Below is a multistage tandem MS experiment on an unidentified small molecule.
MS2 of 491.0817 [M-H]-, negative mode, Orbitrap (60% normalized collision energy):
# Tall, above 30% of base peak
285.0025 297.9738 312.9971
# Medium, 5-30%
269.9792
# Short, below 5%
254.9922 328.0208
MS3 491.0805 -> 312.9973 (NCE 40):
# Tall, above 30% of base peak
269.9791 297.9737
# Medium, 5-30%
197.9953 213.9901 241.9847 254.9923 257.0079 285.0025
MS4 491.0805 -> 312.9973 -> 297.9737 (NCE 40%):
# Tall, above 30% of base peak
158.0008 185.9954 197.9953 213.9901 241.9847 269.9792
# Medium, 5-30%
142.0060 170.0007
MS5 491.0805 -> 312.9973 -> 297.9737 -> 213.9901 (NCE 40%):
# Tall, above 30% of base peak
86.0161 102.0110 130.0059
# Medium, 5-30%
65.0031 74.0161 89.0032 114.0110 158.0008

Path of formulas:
C22H19O13- -(C7H14O5)-> C15H5O8- -(CH3)-> C14H2O8-
Write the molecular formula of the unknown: C22H20O13. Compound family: Phenylpropanoids and polyketides > Tannins > Hydrolyzable tannins. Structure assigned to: 3,3'-Di-O-Methylellagic Acid 4'-Glucoside. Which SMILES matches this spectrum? COc1c(O)cc2c(=O)oc3c(OC)c(OC4OC(CO)C(O)C(O)C4O)cc4c(=O)oc1c2c34.
